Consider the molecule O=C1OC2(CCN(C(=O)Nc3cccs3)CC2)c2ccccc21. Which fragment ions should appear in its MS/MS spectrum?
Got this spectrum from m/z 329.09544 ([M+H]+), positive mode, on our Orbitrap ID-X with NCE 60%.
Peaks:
{"msms": [[42.03360, 9], [43.01763, 12], [56.01279, 68], [91.05379, 15], [97.01022, 9], [100.02106, 26], [117.06955, 14], [129.06952, 9], [131.04869, 14], [131.08514, 100], [141.06946, 79], [145.06439, 63], [159.04378, 21], [159.08009, 19], [160.03905, 9], [160.07553, 10], [169.06455, 98], [187.07532, 12], [188.07048, 33], [202.04993, 38]]}
